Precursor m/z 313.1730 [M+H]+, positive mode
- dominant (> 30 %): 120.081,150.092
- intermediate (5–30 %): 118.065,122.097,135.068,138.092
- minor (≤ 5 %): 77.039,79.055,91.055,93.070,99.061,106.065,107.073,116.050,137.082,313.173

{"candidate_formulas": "C16H22F2N2O2 (+2.5 ppm), C16H25FN2OS (-4.6 ppm), C15H24N2O5 (-9.0 ppm), C14H30FO2PS (-9.9 ppm); 27 CHNOPSFCl formulas within 10 ppm", "formula": "C16H22F2N2O2", "groups": "amide, methoxy, pyridine", "name": "4,4-difluoro-N-[(2-methoxy-4,6-dimethylpyridin-3-yl)methyl]cyclohexane-1-carboxamide", "smiles": "C1(C(=O)NCc2c(C)cc(C)nc2OC)CCC(F)(F)CC1", "instrument": "Bruker timsTOF Pro 2", "collision_energy": "40 eV", "ccs": "175.8"}
